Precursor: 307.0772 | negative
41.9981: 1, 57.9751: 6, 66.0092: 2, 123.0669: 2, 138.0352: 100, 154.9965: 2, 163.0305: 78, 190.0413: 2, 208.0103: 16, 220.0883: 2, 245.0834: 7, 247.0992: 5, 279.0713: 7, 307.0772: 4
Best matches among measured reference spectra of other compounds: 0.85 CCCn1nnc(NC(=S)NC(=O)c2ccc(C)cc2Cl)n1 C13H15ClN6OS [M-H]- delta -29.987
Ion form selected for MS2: [M-H]-
Composition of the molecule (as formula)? C12H13FN6OS
Precursor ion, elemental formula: C12H12FN6OS-
Which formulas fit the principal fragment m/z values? 57.9751 CNS-
Molecular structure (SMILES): CCCn1nnc(NC(=S)NC(=O)c2ccc(F)cc2)n1
Proper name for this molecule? 4-fluoro-N-[(2-propyl-2H-tetrazol-5-yl)carbamothioyl]benzamide
Instrument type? Orbitrap ID-X
Collision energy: NCE 15
